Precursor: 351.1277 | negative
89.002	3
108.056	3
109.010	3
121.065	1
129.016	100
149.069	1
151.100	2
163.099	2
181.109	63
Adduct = [M-H]-
Formula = C16H18F2N4O3
Precursor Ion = C16H17F2N4O3-
Fragments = 181.109 C8H13N4O-, 129.016 C6H3F2O-, 89.002 C6HO-
Smiles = CN(CC1OCCC1c1ncn[nH]1)C(=O)COc1ccc(F)cc1F
Instrument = Bruker timsTOF Pro 2
Collision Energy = 40 eV
Ccs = 188.3
